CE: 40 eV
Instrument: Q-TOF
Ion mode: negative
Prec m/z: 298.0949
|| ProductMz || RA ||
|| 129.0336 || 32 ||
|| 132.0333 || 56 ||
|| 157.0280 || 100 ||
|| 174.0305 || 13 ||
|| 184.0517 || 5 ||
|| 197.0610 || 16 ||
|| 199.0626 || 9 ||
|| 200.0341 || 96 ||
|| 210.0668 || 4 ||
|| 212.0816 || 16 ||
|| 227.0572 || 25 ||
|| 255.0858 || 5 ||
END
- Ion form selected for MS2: [M-H]-
- PRECURSOR_FORMULA: C14H12N5O3-
- Loss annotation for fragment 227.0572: C3H5NO
- Neutral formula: C14H13N5O3
- Hydrogen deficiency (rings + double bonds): 11
- What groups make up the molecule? lactam; benzene ring; imidazole
- Connectivity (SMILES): O=C1CCC(c2noc(-c3cccc4[nH]c(=O)[nH]c34)n2)CN1
